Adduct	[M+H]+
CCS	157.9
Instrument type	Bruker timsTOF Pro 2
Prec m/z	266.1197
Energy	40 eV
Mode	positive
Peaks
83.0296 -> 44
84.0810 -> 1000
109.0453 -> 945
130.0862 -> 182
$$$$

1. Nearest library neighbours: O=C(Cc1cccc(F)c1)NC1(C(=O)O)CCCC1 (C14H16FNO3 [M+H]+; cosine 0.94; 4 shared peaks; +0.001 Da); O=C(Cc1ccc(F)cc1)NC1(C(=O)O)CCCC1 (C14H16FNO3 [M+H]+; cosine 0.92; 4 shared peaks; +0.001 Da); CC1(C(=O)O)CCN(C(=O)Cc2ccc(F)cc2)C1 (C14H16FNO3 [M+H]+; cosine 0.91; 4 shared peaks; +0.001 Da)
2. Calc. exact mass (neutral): 265.1114
3. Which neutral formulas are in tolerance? C14H16FNO3 (+3.8 ppm), C11H21Cl2N3 (+4.4 ppm), C12H18F3NS (+4.6 ppm), C12H13F2N5 (-5.6 ppm), C11H20FNO3S (-8.9 ppm); 17 CHNOPSFCl formulas within 10 ppm
4. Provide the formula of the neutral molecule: C14H16FNO3
5. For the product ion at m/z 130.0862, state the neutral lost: C8H5FO
6. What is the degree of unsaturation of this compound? 7
7. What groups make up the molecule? carboxylic acid; amide; benzene ring; piperidine; aryl fluoride
8. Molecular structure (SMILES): O=C(O)C1CCCCN1C(=O)Cc1ccc(F)cc1
9. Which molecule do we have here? 1-[2-(4-fluorophenyl)acetyl]piperidine-2-carboxylic acid
